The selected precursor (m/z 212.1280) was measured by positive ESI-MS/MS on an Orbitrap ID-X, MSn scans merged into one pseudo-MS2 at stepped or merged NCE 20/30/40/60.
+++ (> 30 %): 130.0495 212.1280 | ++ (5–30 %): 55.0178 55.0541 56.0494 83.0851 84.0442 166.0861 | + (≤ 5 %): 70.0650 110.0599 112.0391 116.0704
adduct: [M+H]+
candidate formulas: C9H19F2NS (+0.5 ppm), C11H17NO3 (-0.6 ppm), C6H18ClN5O (+3.5 ppm), C5H18N5O2P (+4.3 ppm)
formula: C11H17NO3
fragments: 166.0861 C9H12NO2+, 130.0495 C5H8NO3+, 112.0391 C5H6NO2+, 84.0442 C4H6NO+, 83.0851 C6H11+, 56.0494 C3H6N+, 55.0541 C4H7+, 55.0178 C3H3O+
diagnostic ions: 70.0650 = pyrrolinium (proline/pyrrolidine immonium)
smiles: O=C(O)C1CC(=O)N(C2CCCCC2)C1
